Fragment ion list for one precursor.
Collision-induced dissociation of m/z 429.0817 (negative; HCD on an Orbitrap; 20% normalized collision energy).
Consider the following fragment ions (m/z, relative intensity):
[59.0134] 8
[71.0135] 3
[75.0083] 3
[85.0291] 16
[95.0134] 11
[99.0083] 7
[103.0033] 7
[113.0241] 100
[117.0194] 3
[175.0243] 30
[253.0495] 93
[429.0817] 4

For [M-H]- the neutral molecule weighs 429.0817 + 1.0073 = 430.0890.
Even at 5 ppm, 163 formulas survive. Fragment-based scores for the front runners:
C15H19N4O9P 0.0 ppm, 99%
C20H13F3N4O4 +0.2 ppm, 99%
C18H10N10O4 +0.8 ppm, 99%
C22H19FO6S +0.8 ppm, 99%
C21H18O10 -2.4 ppm, 99%
Parsimony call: C21H18O10 (-2.4 ppm, RDBE 13) beats C18H10N10O4, which covers the fragments equally but needs more heteroatom kinds.
Taking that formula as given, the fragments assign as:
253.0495 C15H9O4-, loss of an anhydro-hexuronic acid (C6H8O6)
175.0243 C6H7O6-, loss of C15H10O4; glucuronate minus water
113.0241 C5H5O3-, loss of C16H12O7; hexuronic-acid or hexose ring fragment
95.0134 C5H3O2-, loss of C16H14O8
85.0291 C4H5O2-, loss of C17H12O8
Candidate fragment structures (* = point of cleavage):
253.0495 *Oc1cc(O)c2c(=O)cc(-c3ccccc3)oc2c1
175.0243 *C1OC(C(=O)O)C(O)C(O)C1O
NP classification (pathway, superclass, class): Shikimates and Phenylpropanoids; Flavonoids; Flavones
Answer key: Chrysin 7-glucuronide (C21H18O10); SMILES O=C(O)C1OC(Oc2cc(O)c3c(=O)cc(-c4ccccc4)oc3c2)C(O)C(O)C1O
